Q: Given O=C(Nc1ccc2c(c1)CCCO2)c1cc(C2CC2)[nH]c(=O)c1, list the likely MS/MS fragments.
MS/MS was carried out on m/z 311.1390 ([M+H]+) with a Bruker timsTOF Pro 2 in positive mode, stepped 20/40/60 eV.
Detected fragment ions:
{"MZ": [77.0393, 79.0550, 91.0549, 106.0657, 116.0501, 117.0576, 121.0526, 134.0606, 135.0681, 148.0764, 149.0839, 162.0554, 283.1085, 311.1404], "rel": [32, 43, 44, 74, 30, 33, 29, 123, 173, 32, 42, 83, 29, 999], "annotation": ["C6H5+", "C6H7+", "C7H7+", "C7H8N+", "C8H6N+", "C8H7N+", "C7H7NO+", "C8H8NO+", "C8H9NO+", "C9H10NO+", "C9H11NO+", "C9H8NO2+", "C16H15N2O3+", "C18H19N2O3+"]}
